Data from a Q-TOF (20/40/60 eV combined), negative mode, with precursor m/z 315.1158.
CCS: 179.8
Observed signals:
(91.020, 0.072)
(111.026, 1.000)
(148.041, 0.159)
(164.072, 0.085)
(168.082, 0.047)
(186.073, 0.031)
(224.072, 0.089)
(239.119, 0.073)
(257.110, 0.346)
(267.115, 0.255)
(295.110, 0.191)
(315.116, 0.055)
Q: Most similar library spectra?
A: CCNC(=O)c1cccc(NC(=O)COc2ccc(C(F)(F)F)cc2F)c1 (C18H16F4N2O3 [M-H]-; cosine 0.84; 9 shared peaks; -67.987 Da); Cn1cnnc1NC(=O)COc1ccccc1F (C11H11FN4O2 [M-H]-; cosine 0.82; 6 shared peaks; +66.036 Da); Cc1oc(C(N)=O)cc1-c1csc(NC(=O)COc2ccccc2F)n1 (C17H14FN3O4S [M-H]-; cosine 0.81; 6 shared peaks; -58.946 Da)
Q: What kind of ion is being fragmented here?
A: [M-H]-
Q: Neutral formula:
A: C17H17FN2O3
Q: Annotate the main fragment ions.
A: 295.110 C17H15N2O3-; 257.110 C15H14FN2O-; 239.119 C15H15N2O-; 164.072 C9H10NO2-; 111.026 C6H4FO-
Q: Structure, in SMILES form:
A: CCNC(=O)c1cccc(NC(=O)COc2ccccc2F)c1
